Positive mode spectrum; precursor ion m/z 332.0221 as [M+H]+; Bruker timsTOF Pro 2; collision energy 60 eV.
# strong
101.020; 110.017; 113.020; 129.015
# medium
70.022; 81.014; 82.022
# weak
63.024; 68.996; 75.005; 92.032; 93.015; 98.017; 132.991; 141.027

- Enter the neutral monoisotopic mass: 331.0138
- PRECURSOR_FORMULA: C10H10F4NO5S+
- What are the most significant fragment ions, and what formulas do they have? 110.017 C6H3FO+, 81.014 C5H2F+
- Formula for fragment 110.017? C6H3FO+
- Going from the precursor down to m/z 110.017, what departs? C4H7F3NO4S
- Deduce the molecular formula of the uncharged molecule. C10H9F4NO5S
- Sum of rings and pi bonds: 5
- Notes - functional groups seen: carboxylic acid; sulfonamide; benzene ring; trifluoromethyl; aryl fluoride
- Output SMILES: CC(NS(=O)(=O)c1c(F)cccc1OC(F)(F)F)C(=O)O
- Compound: 2-[2-fluoro-6-(trifluoromethoxy)benzenesulfonamido]propanoic acid
